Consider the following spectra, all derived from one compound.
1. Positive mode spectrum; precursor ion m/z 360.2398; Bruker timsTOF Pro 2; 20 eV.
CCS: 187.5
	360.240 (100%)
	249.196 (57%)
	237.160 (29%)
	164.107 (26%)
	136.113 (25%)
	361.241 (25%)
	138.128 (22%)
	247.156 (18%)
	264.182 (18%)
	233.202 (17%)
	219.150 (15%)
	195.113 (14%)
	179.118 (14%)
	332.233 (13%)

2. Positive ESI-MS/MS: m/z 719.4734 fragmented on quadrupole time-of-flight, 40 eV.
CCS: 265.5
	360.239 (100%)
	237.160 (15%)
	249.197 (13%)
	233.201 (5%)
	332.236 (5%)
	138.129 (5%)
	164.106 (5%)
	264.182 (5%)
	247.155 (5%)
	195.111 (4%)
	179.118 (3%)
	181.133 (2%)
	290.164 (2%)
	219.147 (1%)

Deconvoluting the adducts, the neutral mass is 359.2325 from 360.2398 as [M+H]+, 359.2331 from 719.4734 as [2M+H]+.
Q: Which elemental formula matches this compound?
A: C19H29N5O2
Q: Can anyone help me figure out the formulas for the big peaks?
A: from the [M+H]+ precursor, 249.196 C15H25N2O+; 237.160 C13H21N2O2+; 164.107 C10H14NO+; 138.128 C9H16N+; 136.113 C9H14N+
Q: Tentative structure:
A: Cc1n[nH]nc1C(=O)N1CCC2(CCCC2NC(=O)CC2CC2C)CC1
Q: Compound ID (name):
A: N-[8-(5-methyl-2H-1,2,3-triazole-4-carbonyl)-8-azaspiro[4.5]decan-1-yl]-2-(2-methylcyclopropyl)acetamide
